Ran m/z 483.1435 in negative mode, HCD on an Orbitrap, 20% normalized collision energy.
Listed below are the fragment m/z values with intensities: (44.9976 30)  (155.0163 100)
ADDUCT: [M+HCOO]-
FORMULA: C22H27ClO7
GROUPS: alcohol, methoxy, benzene ring, aryl chloride
SMILES: OCC1OC(OC)(c2ccc(Cl)c(Cc3ccc(OCC)cc3)c2)C(O)C(O)C1O
